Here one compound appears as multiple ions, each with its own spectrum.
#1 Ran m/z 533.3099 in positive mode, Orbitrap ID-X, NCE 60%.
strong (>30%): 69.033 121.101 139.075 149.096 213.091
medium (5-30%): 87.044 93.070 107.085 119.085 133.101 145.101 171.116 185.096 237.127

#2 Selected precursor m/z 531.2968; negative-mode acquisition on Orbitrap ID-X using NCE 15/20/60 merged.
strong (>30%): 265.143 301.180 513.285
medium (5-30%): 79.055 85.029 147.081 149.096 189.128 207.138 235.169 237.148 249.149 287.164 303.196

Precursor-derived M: 532.3026 from 533.3099 as [M+H]+, 532.3041 from 531.2968 as [M-H]-.
{"formula": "C30H44O8", "fragments": "from the [M-H]- precursor, 513.285 C30H41O7-; 303.196 C19H27O3-; 301.180 C19H25O3-; 265.143 C15H21O4-; 207.138 C13H19O2-", "class": "Lipids and lipid-like molecules > Prenol lipids", "np_class": "Terpenoids / Triterpenoids", "smiles": "O=C1CC(C(C)CC(=O)CC(C)C(=O)O)C2(C)C(O)C(=O)C3=C(C(O)CC4C3(C)CCC(O)C4(C)C)C12C", "name": "Ganoderic Acid G"}
